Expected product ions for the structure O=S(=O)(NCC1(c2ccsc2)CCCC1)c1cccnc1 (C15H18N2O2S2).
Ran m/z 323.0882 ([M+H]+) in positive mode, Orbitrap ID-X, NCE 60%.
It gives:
[67.054, 0.04] [78.033, 0.07] [79.041, 0.27] [79.054, 0.04] [80.049, 0.02] [81.070, 0.13] [96.044, 0.13] [97.010, 1.00] [111.031, 0.03] [123.026, 0.02]
[144.011, 0.02] [159.022, 0.58] [171.022, 0.06] [180.084, 0.04]
